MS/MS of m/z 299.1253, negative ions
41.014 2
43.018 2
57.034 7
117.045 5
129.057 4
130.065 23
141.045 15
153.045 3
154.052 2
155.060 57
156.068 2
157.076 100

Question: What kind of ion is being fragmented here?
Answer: [M-H]-
Question: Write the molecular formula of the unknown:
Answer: C14H16N6O2
Question: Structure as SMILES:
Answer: c1(C2C(C(=O)OC(C)C)=C(C)Nc3nnnn32)cccnc1
Question: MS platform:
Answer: Orbitrap ID-X
Question: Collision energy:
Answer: 60% (normalized)
